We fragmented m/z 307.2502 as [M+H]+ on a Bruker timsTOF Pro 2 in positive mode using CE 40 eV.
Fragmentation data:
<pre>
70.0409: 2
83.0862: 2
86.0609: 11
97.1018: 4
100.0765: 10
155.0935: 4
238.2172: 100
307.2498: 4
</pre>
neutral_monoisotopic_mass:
306.2420
Possible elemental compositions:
C14H31FN4O2 (-0.6 ppm), C15H35N2O2P (-2.3 ppm), C17H30N4O (+3.1 ppm), C16H34O5 (+7.5 ppm), C14H34N4OS (-7.9 ppm); 7 CHNOPSFCl formulas within 10 ppm
Elemental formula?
C17H30N4O
Is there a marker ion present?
100.0765 = methylene-morpholinium
Annotated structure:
CC(C)(C)C1CCC(CN2CCOCC2c2nc[nH]n2)CC1
